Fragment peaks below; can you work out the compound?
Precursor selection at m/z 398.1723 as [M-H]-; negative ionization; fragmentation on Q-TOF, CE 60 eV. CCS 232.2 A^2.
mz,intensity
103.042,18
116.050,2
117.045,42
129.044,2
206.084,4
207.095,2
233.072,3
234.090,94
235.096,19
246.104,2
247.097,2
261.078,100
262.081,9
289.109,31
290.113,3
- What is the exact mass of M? 399.1808
- Composition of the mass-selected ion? C22H20N7O-
- Which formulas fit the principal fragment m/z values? 289.109 C17H13N4O-, 261.078 C15H9N4O-, 117.045 C7H5N2-, 103.042 C7H5N-
- Annotate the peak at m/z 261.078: C15H9N4O-
- Identify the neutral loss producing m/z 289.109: C5H7N3
- Anyone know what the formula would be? C22H21N7O
- What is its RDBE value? 16
- Does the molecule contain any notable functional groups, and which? amide, benzene ring
- Please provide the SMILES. Cn1nnc2c1CC(C(=O)Nc1ccc(-c3nc(-c4ccccc4)n[nH]3)cc1)CC2
